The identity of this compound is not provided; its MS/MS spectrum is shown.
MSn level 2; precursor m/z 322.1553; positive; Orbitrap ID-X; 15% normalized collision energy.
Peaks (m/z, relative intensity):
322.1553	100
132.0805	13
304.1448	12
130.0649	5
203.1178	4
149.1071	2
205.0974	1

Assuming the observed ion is [M+H]+, M is 322.1553 - 1.0073 = 321.1480 Da.
The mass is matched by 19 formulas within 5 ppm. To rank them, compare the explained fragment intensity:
C19H19N3O2 +0.9 ppm, 100%
C16H20FN3O3 -2.6 ppm, 100%
C10H21FN7O2P +0.6 ppm, 88%
C9H17F2N9O2 +2.2 ppm, 88%
Fragment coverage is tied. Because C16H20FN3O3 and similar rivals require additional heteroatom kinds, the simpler C19H19N3O2 is chosen (+0.9 ppm; RDBE 12).
MS2 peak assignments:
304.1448 C19H18N3O+, loss of water (H2O)
203.1178 C12H15N2O+, loss of C7H5NO
132.0805 C9H10N+, loss of C10H10N2O2
130.0649 C9H8N+, loss of C10H12N2O2
Formula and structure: C19H19N3O2; C1(c2cccnc2)CCCN1C(=O)C1CC(c2ccccc2)=NO1
